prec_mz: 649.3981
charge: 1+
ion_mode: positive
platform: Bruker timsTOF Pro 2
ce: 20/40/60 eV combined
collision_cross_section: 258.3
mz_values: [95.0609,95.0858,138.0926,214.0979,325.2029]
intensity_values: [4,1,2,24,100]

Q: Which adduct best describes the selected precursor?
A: [2M+H]+
Q: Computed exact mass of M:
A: 324.1950
Q: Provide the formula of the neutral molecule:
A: C19H24N4O
Q: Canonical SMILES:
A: Cn1cc(CNc2ccc(C(=O)N3CC4CCCC4C3)cc2)cn1
